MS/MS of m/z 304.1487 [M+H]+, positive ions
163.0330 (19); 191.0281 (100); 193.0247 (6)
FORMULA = C16H21N3OS
PRECURSOR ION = C16H22N3OS+
FRAGMENTS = 191.0281 C9H7N2OS+; 163.0330 C8H7N2S+
RDBE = 8
SMILES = CC(Sc1cc(C#N)ccn1)C(=O)NC1CCCCC1C
NAME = 2-[(4-cyanopyridin-2-yl)sulfanyl]-N-(2-methylcyclohexyl)propanamide
INSTRUMENT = Bruker timsTOF Pro 2
COLLISION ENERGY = 20 eV
CCS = 177.3
